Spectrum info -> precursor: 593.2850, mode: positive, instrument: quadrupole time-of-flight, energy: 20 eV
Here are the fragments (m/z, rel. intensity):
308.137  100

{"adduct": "[2M+Na]+", "neutral_mass": "285.1477", "formula": "C16H19N3O2", "fragments": "308.137 C16H19N3NaO2+"}
